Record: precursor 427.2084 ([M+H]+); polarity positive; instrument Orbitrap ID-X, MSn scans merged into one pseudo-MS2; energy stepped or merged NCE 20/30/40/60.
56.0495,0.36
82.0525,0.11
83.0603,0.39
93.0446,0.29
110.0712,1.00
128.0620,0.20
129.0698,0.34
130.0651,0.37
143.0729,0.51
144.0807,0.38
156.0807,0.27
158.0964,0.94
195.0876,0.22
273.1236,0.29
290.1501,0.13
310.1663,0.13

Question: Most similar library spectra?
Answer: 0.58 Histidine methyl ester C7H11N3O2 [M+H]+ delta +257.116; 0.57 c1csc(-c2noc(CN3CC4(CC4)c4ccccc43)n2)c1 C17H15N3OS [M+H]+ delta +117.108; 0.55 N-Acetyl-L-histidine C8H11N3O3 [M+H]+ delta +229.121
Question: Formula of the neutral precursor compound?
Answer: C21H26N6O4
Question: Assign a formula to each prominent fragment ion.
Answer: 158.0964 C11H12N+, 144.0807 C10H10N+, 143.0729 C10H9N+, 110.0712 C5H8N3+, 83.0603 C4H7N2+
Question: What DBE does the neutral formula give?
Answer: 12
Question: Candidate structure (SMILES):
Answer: Cc1[nH]c2ccccc2c1CC(NC(=O)C(N)Cc1cnc[nH]1)C(=O)NC(C)C(=O)O
Question: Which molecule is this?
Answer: His-[D-2-ME-Trp]-Ala
